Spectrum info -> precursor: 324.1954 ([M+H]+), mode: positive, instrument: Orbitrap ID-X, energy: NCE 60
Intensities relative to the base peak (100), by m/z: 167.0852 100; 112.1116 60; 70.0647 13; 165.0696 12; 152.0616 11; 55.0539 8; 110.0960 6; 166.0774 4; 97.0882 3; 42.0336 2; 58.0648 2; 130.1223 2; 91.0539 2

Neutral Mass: 323.1885
Precursor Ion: C21H26NO2+
Fragments: 167.0852 C13H11+; 165.0696 C13H9+; 112.1116 C7H14N+; 70.0647 C4H8N+; 55.0539 C4H7+
Diagnostic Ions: 70.0647 = pyrrolinium (proline/pyrrolidine immonium)
Formula: C21H25NO2
Rdbe: 10
Groups: ester, tertiary amine, benzene ring, pyrrolidine
Smiles: CC(CN1CCCC1)OC(=O)C(c1ccccc1)c1ccccc1
Name: 1-pyrrolidin-1-ylpropan-2-yl 2,2-diphenylacetate
